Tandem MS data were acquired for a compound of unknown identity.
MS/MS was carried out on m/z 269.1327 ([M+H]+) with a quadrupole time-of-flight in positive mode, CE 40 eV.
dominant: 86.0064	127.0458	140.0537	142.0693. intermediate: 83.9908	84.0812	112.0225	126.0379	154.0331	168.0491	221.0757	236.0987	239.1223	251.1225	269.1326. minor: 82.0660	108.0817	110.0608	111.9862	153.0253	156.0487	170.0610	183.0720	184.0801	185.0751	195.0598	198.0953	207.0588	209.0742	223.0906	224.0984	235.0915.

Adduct [M+H]+ -> M = 269.1327 - 1.0073 = 268.1254 Da
Tolerance 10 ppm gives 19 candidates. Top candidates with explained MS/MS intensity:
C10H21FN2O3S -1.0 ppm, 58%
C13H20N2O2S +3.3 ppm, 99%
C8H21ClN6S +6.5 ppm, 67%
In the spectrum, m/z 251.1225 is attributed to C13H19N2OS+ from C13H20N2O2S, which C8H21ClN6S cannot reproduce.
Top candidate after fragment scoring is C13H20N2O2S at +3.3 ppm with RDBE 5.
Sub-formulas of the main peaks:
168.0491 C8H10NOS+, loss of C5H11NO
142.0693 C7H12NS+, loss of C6H9NO2
140.0537 C7H10NS+, loss of C6H11NO2
127.0458 C6H9NS+, loss of C7H12NO2
126.0379 C6H8NS+, loss of C7H13NO2
86.0064 C3H4NS+, loss of C10H17NO2
83.9908 C3H2NS+, loss of C10H19NO2
Which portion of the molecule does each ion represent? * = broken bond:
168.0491 *C(=O)c1cnc(C(C)(C)C)s1
142.0693 *c1cnc(C(C)(C)C)s1
140.0537 *c1cnc(C(C)(C)C)s1
86.0064 *c1cnc(*)s1
The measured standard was 2-tert-butyl-N-[1-(2-hydroxyethyl)cyclopropyl]-1,3-thiazole-5-carboxamide (C13H20N2O2S), SMILES CC(C)(C)c1ncc(C(=O)NC2(CCO)CC2)s1.
Alternative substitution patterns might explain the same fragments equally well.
